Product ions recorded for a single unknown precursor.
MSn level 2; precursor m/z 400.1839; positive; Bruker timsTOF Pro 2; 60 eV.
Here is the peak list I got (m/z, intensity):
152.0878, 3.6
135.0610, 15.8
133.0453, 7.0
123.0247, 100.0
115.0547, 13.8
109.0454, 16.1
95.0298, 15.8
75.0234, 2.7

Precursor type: [M+H]+. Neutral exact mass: 399.1758. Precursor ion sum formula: C22H24F2N3O2+. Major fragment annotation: 133.0453 C9H6F+, 115.0547 C9H7+. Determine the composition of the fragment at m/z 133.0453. C9H6F+. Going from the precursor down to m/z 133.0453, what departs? C13H18FN3O2. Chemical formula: C22H23F2N3O2. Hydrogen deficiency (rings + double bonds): 12. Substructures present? amide; urea; benzene ring; piperidine; aryl fluoride. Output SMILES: O=C(NC1CCN(C(=O)c2ccccc2F)CC1)NC1CC1c1cccc(F)c1.
